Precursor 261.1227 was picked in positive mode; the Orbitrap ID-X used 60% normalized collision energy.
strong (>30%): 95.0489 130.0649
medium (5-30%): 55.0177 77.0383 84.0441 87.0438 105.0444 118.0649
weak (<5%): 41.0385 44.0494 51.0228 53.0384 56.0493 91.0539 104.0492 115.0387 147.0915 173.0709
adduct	[M+H]+
formula	C14H16N2O3
smiles	COC(=O)CCC(=O)N1CCC(c2ccccc2)=N1
